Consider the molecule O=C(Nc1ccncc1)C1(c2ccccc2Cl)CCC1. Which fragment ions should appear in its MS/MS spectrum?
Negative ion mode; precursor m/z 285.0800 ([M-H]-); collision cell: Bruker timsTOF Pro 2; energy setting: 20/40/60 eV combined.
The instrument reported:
<mz>129.0708 165.0476 285.0792</mz>
<relInt>29 100 27</relInt>
<label>"C10H9-" "C10H10Cl-" "C16H14ClN2O-"</label>
